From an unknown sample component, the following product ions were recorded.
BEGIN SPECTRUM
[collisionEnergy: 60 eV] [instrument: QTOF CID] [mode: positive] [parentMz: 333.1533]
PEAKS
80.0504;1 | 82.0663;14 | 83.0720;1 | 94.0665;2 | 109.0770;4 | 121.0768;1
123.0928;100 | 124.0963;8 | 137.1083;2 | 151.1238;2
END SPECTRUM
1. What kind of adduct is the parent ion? [M+H]+
2. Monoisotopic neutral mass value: 332.1449
3. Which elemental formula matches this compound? C17H18F2N4O
4. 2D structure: Cc1nn(C)c(C)c1CC(C)c1nc(-c2ccc(F)c(F)c2)no1
